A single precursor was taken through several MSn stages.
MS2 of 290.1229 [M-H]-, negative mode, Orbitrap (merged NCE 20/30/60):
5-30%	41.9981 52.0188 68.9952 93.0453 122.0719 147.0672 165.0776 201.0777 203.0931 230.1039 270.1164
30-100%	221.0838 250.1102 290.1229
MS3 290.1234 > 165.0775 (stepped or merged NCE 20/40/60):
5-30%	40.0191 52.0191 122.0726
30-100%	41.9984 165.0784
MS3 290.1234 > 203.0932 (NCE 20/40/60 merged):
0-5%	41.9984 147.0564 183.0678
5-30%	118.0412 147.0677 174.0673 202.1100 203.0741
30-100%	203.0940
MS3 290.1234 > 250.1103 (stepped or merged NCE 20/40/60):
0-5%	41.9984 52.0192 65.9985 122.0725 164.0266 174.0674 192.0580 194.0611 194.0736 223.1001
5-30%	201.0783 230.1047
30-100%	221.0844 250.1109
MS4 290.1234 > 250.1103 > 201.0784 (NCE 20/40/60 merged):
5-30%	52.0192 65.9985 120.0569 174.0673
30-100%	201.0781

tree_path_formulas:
C11H15F3N5O- -(C4H6F3N)-> C7H9N4O-
C11H15F3N5O- -(CH4F3N)-> C10H11N4O-
C11H15F3N5O- -(F2H2)-> C11H13FN5O- -(CH4FN)-> C10H9N4O-
{"formula": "C11H16F3N5O", "smiles": "NCCC(NC(=O)c1n[nH]c2c1CNCC2)C(F)(F)F"}
